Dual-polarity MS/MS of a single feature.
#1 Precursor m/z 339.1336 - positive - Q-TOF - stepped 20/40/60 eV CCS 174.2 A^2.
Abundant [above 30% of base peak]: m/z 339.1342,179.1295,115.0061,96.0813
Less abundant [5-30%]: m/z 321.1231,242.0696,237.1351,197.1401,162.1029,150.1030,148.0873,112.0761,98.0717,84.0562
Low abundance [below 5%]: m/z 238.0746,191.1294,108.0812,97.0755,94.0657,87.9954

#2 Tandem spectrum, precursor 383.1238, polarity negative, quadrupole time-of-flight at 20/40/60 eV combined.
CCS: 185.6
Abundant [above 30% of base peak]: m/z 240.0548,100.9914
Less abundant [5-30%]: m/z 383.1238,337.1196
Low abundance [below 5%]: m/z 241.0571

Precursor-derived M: 338.1263 from 339.1336 as [M+H]+, 338.1256 from 383.1238 as [M+HCOO]-.
1. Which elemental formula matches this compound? C14H19ClN6O2
2. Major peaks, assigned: from the [M+H]+ precursor, 321.1231 C14H18ClN6O+, 179.1295 C9H15N4+, 115.0061 C4H4ClN2+, 98.0717 C4H8N3+, 96.0813 C6H10N+
3. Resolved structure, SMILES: Cn1cnnc1CC1(O)CCCN(C(=O)Cn2cc(Cl)cn2)C1
